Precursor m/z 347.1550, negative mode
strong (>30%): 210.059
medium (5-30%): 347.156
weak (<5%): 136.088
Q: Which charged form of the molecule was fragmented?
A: [M-H]-
Q: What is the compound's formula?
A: C17H24N4O2S
Q: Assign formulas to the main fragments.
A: 210.059 C10H12NO2S-
Q: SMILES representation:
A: Cc1nnc(C(NS(=O)(=O)c2ccc3c(c2)CCCC3)C(C)C)[nH]1
Q: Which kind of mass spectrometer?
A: Bruker timsTOF Pro 2
Q: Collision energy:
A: 20 eV
Q: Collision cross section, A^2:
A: 179.8
